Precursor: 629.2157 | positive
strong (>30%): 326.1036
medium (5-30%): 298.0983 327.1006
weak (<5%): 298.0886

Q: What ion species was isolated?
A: [2M+Na]+
Q: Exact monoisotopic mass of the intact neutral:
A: 303.1132
Q: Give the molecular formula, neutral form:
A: C14H14FN5O2
Q: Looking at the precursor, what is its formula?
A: C28H28F2N10NaO4+
Q: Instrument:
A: Bruker timsTOF Pro 2
Q: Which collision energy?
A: 20 eV
Q: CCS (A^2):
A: 243.5
